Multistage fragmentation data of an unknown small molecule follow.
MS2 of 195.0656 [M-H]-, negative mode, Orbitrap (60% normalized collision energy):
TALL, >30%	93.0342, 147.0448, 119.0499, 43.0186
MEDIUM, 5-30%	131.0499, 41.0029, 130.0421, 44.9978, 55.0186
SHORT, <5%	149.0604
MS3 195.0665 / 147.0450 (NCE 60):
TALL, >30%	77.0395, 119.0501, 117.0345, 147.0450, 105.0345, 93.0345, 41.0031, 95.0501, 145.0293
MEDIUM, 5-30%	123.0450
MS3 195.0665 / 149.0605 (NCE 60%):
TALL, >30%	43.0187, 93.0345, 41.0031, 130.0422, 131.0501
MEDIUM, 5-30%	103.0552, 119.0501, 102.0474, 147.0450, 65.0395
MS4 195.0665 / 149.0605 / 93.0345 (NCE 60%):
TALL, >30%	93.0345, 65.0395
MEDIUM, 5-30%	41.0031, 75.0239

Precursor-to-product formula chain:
C10H11O4-, minus CH4O2 gives C9H7O2-
C10H11O4-, minus CH2O2 gives C9H9O2-, minus C3H4O gives C6H5O-
Formula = C10H12O4
Name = 2-hydroxy-4-(4-hydroxyphenyl)butanoic acid
Smiles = C(Cc1ccc(O)cc1)C(O)C(=O)O
